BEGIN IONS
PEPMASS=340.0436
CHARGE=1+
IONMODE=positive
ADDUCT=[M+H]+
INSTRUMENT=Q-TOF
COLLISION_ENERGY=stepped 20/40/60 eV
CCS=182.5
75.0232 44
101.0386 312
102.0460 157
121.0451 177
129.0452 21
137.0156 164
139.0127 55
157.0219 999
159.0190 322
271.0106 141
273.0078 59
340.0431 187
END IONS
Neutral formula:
C13H11ClFN5OS
Canonical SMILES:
Fc1cccc(Cl)c1CCSc1nnc(Cn2cncn2)o1
